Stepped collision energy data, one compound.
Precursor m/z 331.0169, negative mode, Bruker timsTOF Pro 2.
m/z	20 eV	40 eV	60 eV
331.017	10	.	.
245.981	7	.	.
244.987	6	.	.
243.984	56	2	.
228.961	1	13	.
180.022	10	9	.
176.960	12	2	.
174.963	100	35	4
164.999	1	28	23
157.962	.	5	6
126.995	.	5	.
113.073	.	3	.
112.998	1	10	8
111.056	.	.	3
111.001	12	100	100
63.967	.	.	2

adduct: [M-H]-
fragments: 243.984 C9H7ClNO3S-; 174.963 C6H4ClO2S-
formula: C12H13ClN2O5S
smiles: CC1C(=O)N(C)CN1S(=O)(=O)c1ccc(C(=O)O)cc1Cl
name: 3-chloro-4-[(3,5-dimethyl-4-oxoimidazolidin-1-yl)sulfonyl]benzoic acid
